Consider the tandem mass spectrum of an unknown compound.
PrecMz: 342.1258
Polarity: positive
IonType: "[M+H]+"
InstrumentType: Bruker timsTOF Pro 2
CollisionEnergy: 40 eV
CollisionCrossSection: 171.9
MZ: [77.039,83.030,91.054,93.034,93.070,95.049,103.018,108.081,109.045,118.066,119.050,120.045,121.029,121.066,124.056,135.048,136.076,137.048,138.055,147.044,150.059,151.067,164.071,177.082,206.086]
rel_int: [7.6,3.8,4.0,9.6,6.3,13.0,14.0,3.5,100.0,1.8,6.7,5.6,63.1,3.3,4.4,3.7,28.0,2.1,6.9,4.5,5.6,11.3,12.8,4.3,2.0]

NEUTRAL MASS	341.1176
PRECURSOR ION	C18H17FN3O3+
FRAGMENTS	136.076 C8H10NO+; 121.029 C7H5O2+; 109.045 C7H6F+
DIAGNOSTIC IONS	109.045 = fluorobenzyl; 77.039 = phenyl
FORMULA	C18H16FN3O3
RDBE	12
GROUPS	amide, benzene ring, aryl fluoride
SMILES	CC(Oc1ccc(C(N)=O)cc1)c1nc(Cc2ccc(F)cc2)no1
NAME	4-(1-{3-[(4-fluorophenyl)methyl]-1,2,4-oxadiazol-5-yl}ethoxy)benzamide
